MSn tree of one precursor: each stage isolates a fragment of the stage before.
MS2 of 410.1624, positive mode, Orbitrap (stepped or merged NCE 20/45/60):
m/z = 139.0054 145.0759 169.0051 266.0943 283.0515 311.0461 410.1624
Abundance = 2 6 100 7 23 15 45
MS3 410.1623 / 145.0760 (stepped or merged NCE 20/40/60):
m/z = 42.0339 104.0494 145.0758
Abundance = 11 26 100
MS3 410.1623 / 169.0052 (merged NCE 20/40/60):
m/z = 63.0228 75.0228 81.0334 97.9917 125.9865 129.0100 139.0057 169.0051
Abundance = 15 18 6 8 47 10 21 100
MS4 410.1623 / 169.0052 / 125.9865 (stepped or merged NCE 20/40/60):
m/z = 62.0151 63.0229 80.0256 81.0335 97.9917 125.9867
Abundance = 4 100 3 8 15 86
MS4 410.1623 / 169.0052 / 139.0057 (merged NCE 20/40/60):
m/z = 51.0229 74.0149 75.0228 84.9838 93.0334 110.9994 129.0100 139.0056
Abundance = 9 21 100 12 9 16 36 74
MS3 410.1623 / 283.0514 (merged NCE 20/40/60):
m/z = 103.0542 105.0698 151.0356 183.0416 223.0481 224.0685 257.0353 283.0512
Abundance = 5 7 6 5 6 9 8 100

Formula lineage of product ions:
C23H25ClN3O2+, minus C14H16ClNO2 gives C9H9N2+
C23H25ClN3O2+, minus C15H19N3 gives C8H6ClO2+, minus C2H3O gives C6H3ClO+
ADDUCT	[M+H]+
FORMULA	C23H24ClN3O2
SMILES	COc1ccc(Cl)cc1C(=O)N1CCC(Cn2ccnc2-c2ccccc2)CC1
